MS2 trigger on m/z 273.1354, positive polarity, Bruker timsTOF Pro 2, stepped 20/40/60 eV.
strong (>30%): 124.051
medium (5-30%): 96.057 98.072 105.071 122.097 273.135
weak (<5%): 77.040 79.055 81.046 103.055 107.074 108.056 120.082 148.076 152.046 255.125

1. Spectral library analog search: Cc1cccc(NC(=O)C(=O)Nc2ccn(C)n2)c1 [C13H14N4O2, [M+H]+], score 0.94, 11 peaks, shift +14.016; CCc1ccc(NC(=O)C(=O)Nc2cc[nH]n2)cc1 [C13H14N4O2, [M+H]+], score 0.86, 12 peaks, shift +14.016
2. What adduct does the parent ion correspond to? [M+H]+
3. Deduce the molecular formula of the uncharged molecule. C14H16N4O2
4. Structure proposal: Cc1cc(C)cc(NC(=O)C(=O)Nc2ccn(C)n2)c1
5. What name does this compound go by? N'-(3,5-dimethylphenyl)-N-(1-methyl-1H-pyrazol-3-yl)ethanediamide
